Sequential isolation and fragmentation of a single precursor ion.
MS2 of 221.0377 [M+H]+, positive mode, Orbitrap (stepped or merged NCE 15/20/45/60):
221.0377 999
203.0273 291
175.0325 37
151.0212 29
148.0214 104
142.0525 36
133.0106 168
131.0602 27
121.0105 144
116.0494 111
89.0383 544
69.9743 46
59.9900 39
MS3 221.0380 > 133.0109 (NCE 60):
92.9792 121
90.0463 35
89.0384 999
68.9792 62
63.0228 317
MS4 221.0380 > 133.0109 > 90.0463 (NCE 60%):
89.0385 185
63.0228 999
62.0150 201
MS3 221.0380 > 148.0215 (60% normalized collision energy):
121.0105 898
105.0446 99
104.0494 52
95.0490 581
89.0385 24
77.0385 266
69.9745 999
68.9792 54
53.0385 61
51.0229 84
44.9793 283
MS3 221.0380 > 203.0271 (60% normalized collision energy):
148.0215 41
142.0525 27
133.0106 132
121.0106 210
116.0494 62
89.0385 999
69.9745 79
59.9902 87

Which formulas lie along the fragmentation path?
C10H9N2O2S+ -(H2O)-> C10H7N2OS+
Candidate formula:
C10H8N2O2S
Molecular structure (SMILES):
c1ccc(-c2sc(N)nc2C(=O)O)cc1
